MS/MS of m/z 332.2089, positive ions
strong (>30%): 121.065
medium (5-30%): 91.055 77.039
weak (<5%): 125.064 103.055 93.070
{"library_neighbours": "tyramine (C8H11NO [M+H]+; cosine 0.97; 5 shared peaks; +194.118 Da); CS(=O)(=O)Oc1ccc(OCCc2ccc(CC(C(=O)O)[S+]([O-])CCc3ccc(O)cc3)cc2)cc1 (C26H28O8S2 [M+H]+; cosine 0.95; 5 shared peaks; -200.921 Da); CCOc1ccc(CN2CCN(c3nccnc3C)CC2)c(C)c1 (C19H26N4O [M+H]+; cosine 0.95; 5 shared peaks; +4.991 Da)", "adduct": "[M+H]+", "candidate_formulas": "C12H28F3N5S (-0.4 ppm), C17H25N5O2 (+2.4 ppm), C15H24F3N5 (+9.8 ppm); 17 CHNOPSFCl formulas within 10 ppm", "formula": "C17H25N5O2", "precursor_ion": "C17H26N5O2+", "fragments": "121.065 C8H9O+; 91.055 C7H7+; 77.039 C6H5+", "smiles": "c1c(CO)cccc1Cn1nnnc1N1CC(CC)OC(CC)C1", "instrument": "Bruker timsTOF Pro 2", "collision_energy": "40 eV", "ccs": "177.0"}
